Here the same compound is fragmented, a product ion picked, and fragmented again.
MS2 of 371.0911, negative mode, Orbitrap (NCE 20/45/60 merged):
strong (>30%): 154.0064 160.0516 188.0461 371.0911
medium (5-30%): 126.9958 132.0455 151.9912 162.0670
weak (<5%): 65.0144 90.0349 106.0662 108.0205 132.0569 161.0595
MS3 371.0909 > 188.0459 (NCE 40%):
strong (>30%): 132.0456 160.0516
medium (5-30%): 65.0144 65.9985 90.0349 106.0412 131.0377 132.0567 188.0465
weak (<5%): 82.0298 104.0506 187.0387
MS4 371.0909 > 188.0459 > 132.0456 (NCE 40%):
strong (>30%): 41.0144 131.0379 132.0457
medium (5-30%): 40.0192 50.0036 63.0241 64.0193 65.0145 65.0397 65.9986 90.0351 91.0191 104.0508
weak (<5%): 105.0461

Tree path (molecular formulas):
C18H16ClN4O3- -(C9H10ClNO)-> C9H6N3O2- -(CN2O)-> C8H6NO-
What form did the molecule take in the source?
[M-H]-
Q: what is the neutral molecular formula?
C18H17ClN4O3
2D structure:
Cc1nc2cc[nH]n2c(=O)c1CC(=O)NC1CCOc2c(Cl)cccc21
